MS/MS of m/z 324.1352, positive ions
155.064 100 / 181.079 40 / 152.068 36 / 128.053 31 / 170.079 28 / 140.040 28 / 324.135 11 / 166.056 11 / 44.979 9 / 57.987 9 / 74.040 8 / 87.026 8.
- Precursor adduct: [M+H]+
- What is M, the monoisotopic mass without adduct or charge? 323.1279
- Write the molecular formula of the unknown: C13H20F3N3OS
- Precursor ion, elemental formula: C13H21F3N3OS+
- Give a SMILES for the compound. CCc1cnc(N2CCN(CC(C)(O)C(F)(F)F)CC2)s1
- Instrument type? Orbitrap ID-X, MSn scans merged into one pseudo-MS2
- Which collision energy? stepped or merged NCE 20/40/45/60
